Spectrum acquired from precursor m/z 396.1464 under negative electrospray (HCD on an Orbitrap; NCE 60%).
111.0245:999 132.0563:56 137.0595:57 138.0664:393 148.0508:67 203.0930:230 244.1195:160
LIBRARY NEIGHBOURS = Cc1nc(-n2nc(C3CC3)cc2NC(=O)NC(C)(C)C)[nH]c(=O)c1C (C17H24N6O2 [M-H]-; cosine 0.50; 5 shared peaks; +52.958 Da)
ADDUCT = [M-H]-
FORMULA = C20H20FN5O3
FRAGMENTS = 244.1195 C12H14N5O-, 203.0930 C10H11N4O-, 148.0508 C7H6N3O-, 132.0563 C7H6N3-
GROUPS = amide; benzene ring; pyrazole; pyrimidine; aryl fluoride
SMILES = c1(C2CC2)cc(NC(=O)COc2ccccc2F)n(-c2nc(=O)c(C)c(C)[nH]2)n1
